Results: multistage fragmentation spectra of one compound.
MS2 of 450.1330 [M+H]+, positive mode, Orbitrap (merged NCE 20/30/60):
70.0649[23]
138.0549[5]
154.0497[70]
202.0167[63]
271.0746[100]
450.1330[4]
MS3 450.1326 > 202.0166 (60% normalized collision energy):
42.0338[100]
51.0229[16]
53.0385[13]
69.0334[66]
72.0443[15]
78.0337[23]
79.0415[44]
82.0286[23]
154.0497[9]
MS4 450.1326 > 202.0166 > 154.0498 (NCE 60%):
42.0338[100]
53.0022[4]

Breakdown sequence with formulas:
C20H24N3O7S+ -(C13H16N2O3)-> C7H8NO4S+ -(OS)-> C7H8NO3+
Question: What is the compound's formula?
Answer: C20H23N3O7S
Question: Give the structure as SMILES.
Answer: COC(=O)c1cc(S(=O)(=O)N2CCCC2C(=O)Nc2ccc3c(c2)OCCO3)cn1C
